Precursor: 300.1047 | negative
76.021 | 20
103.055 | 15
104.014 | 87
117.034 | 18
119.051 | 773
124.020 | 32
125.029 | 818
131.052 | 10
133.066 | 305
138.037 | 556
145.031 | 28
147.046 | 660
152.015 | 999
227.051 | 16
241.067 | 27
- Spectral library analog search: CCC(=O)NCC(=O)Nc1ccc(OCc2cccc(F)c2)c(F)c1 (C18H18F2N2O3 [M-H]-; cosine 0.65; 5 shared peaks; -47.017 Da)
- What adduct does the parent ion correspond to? [M-H]-
- exact_mass_neutral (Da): 301.1114
- what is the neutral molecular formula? C17H16FNO3
- Which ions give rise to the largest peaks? 152.015 C7H3FNO2-; 138.037 C7H5FNO-; 133.066 C9H9O-; 125.029 C6H4FNO-; 124.020 C6H3FNO-; 119.051 C8H7O-; 104.014 C6H2NO-
- Best-matching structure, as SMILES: C(=O)(Nc1ccc(OC)c(F)c1)C1COc2ccccc2C1
- Exam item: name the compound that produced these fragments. N-(3-fluoro-4-methoxyphenyl)-3,4-dihydro-2H-1-benzopyran-3-carboxamide
- Instrument: Bruker timsTOF Pro 2
- Energy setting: 40 eV
- Collision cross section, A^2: 172.6
